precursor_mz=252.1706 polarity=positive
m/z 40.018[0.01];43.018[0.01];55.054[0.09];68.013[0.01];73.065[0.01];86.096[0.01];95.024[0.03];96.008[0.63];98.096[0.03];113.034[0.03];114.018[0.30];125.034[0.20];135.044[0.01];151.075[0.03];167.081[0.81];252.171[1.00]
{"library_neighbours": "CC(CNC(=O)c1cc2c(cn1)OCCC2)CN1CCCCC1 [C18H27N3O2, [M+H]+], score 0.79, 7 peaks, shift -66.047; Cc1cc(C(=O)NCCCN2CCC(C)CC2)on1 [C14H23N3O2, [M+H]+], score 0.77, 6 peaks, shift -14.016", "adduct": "[M+H]+", "neutral_mass": "251.1634", "formula": "C13H21N3O2", "precursor_ion": "C13H22N3O2+", "fragments": "167.081 C8H11N2O2+; 125.034 C5H5N2O2+; 96.008 C4H2NO2+; 95.024 C4H3N2O+; 55.054 C4H7+", "neutral_losses": "C5H11N (piperidine) to 167.081", "smiles": "CC(CNC(=O)c1cocn1)CN1CCCCC1", "instrument": "Orbitrap ID-X", "collision_energy": "merged NCE 20/30/60"}
